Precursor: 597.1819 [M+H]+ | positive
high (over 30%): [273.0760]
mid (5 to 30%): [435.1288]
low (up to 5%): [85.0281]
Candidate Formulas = C27H32O15 (+0.8 ppm), C24H35ClF6N2O2S2 (+2.3 ppm), C34H32ClF3O2S (-2.9 ppm), C29H36Cl2FN2O4P (-4.6 ppm), C22H30ClN10O6P (-5.0 ppm); 436 CHNOPSFCl formulas within 5 ppm
Formula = C27H32O15
Fragments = 435.1288 C21H23O10+; 273.0760 C15H13O5+
Groups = phenol; alcohol; methoxy; glycoside; benzene ring
Name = Isorubrofusarin-6-O-|A-gentiobioside
Smiles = COc1cc(OC2OC(COC3OC(CO)C(O)C(O)C3O)C(O)C(O)C2O)c2c(c1)cc(O)c1c(=O)cc(C)oc12
Reported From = Senna tora, Senna obtusifolia
Instrument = Orbitrap ID-X
Collision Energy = 30% (normalized)
